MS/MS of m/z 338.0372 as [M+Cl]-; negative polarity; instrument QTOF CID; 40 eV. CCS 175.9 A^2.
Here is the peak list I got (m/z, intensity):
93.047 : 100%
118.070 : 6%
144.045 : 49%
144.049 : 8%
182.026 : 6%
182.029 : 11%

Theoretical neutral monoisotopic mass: 303.0678. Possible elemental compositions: C14H13N3O3S (+0.1 ppm), C10H16ClF2NO5 (-2.3 ppm), C15H6FN7 (+3.1 ppm), C10H15ClN5O2P (+8.6 ppm), C16H11F2NO3 (-9.6 ppm); 54 CHNOPSFCl formulas within 10 ppm. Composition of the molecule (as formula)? C14H13N3O3S. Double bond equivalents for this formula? 10. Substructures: sulfone, urea, benzene ring, pyridine. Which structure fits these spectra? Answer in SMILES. c1(NC(=O)NC2CS(=O)(=O)c3ccccc32)ccncc1.
